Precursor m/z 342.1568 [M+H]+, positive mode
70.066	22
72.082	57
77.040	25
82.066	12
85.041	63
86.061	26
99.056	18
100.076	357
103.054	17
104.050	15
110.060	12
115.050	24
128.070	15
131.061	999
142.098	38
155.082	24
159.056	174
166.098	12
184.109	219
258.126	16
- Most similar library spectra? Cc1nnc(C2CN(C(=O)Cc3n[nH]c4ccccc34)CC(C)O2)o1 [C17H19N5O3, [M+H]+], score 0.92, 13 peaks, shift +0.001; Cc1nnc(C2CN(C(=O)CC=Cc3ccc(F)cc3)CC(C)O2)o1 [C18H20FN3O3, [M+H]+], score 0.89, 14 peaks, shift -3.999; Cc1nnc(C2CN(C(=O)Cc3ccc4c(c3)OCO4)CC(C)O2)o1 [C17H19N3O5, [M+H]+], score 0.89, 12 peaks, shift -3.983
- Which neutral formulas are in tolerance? C10H25ClN7O2P (-0.2 ppm), C17H19N5O3 (+2.2 ppm), C9H20F5N5O3 (+2.6 ppm), C11H21F2N5O5 (-4.5 ppm); 43 CHNOPSFCl formulas within 10 ppm
- Formula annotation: C17H19N5O3
- Any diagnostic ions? 100.076 = methylene-morpholinium, 77.040 = phenyl
- Substance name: 2-(1H-indazol-6-yl)-1-[(2R,6R)-2-methyl-6-(5-methyl-1,3,4-oxadiazol-2-yl)morpholin-4-yl]ethan-1-one
- Structure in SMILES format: Cc1nnc(C2CN(C(=O)Cc3ccc4cn[nH]c4c3)CC(C)O2)o1
- Instrument: Bruker timsTOF Pro 2
- Which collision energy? 40 eV
- Collision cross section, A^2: 175.6
